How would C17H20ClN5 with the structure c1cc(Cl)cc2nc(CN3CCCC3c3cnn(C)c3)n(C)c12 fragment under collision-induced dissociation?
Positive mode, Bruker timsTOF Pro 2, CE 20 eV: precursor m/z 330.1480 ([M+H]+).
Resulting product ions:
> 164.1189 100 C9H14N3+
> 330.1488 53 C17H21ClN5+
> 248.0957 48 C13H15ClN3+
> 179.0378 34 C9H8ClN2+
> 135.0925 13 C8H11N2+
> 167.0372 12 C8H8ClN2+
> 95.0610 10 C5H7N2+
Collision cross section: 174.5
